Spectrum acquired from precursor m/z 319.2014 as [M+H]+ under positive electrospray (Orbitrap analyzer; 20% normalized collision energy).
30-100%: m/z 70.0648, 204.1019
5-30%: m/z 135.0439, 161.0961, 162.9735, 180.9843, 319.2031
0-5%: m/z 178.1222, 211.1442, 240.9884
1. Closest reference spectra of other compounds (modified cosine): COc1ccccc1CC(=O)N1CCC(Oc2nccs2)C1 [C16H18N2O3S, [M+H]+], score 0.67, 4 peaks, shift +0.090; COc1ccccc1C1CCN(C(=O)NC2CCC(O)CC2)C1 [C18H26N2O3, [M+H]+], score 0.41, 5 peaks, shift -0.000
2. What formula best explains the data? C18H26N2O3
3. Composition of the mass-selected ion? C18H27N2O3+
4. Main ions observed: 211.1442 C11H19N2O2+; 204.1019 C12H14NO2+; 178.1222 C11H16NO+; 161.0961 C11H13O+; 70.0648 C4H8N+
5. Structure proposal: COc1ccc(C2CCCN2C(=O)NCC2CCOCC2)cc1
